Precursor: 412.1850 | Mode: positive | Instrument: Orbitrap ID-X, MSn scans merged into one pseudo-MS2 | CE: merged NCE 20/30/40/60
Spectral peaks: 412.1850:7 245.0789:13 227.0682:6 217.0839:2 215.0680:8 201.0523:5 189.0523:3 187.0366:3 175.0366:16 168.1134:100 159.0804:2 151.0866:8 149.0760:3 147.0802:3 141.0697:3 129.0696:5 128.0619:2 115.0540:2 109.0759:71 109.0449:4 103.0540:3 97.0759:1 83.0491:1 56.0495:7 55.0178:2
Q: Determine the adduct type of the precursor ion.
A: [M+H]+
Q: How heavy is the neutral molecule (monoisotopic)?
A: 411.1770
Q: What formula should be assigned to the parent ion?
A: C20H25F3N3O3+
Q: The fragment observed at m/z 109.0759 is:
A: C6H9N2+
Q: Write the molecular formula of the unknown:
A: C20H24F3N3O3
Q: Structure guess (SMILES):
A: Cc1c(CCC(=O)NC2(c3cccc(OC(F)(F)F)c3)CCOCC2)cnn1C
